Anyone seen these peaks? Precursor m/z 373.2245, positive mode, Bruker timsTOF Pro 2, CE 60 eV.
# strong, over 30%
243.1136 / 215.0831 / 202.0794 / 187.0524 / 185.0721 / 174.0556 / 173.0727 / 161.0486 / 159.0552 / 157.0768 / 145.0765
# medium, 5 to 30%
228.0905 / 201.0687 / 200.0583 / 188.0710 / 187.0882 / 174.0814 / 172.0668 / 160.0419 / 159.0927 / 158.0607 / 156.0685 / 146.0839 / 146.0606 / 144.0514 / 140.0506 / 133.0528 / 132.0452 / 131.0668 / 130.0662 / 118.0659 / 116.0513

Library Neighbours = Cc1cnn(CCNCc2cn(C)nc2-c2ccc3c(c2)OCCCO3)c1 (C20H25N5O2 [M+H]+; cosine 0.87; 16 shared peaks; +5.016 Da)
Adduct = [M+H]+
Formula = C20H28N4O3
Fragments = 243.1136 C14H15N2O2+; 185.0721 C11H9N2O+; 173.0727 C10H9N2O+; 157.0768 C10H9N2+; 145.0765 C9H9N2+
Rdbe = 9
Smiles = CN1CCOC(CNCc2cn(C)nc2-c2ccc3c(c2)OCCCO3)C1
